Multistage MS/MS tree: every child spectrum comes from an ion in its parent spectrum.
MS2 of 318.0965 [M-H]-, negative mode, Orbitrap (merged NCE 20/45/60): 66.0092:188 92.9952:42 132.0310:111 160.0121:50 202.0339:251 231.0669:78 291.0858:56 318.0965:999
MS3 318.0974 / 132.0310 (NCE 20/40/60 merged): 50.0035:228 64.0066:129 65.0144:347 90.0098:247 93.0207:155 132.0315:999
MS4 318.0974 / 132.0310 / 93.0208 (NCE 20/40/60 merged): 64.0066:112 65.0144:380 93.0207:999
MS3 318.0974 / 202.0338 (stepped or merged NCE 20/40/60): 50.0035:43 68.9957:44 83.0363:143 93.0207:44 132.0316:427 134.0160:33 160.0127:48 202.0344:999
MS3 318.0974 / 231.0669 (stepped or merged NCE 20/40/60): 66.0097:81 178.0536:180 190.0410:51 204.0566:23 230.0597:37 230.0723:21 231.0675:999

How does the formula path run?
C15H11F3N5-, minus C10H9F3 gives C5H2N5-, minus C2HN gives C3HN4-
C15H11F3N5-, minus C9H8 gives C6H3F3N5-
C15H11F3N5-, minus CH4F3N gives C14H7N4-
1. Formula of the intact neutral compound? C15H12F3N5
2. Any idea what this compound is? N-({bicyclo[4.2.0]octa-1,3,5-trien-7-yl}methyl)-5-(trifluoromethyl)-[1,2,4]triazolo[1,5-a]pyrimidin-7-amine
3. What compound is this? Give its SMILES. FC(F)(F)c1cc(NCC2Cc3ccccc32)n2ncnc2n1
